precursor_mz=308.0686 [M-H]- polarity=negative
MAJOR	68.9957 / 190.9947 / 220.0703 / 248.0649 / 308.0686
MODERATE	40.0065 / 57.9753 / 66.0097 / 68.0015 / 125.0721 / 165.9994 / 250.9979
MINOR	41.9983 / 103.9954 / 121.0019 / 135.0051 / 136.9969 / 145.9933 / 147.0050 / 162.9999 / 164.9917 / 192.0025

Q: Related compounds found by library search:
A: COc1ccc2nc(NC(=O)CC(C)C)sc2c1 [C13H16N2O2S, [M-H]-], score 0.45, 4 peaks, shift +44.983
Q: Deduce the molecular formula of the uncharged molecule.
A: C11H14F3N3O2S
Q: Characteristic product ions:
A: 41.9983 = cyanate
Q: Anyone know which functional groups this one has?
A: amide, lactam, thioether, trifluoromethyl
Q: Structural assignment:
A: CC(C)(C)C(=O)NC1(C(F)(F)F)N=C2SCCN2C1=O
Q: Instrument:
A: Orbitrap ID-X, MSn scans merged into one pseudo-MS2
Q: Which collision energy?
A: stepped or merged NCE 20/30/40/60
